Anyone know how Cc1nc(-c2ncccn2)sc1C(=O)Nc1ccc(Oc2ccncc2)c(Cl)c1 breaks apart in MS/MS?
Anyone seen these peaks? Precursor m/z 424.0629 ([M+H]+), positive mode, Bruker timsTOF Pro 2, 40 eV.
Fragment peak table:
**major (over 30%)** 424.0638 [C20H15ClN5O2S+] 178.0437 [C8H8N3S+]
**moderate (5 to 30%)** 247.0274 [C12H8ClN2O2+] 222.0325 204.0231 [C9H6N3OS+] 177.0353 176.0276 [C8H6N3S+]
**minor (up to 5%)** 221.0460 220.0399 137.0172 134.0716 79.0414 [C5H5N+]
CCS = 214.8
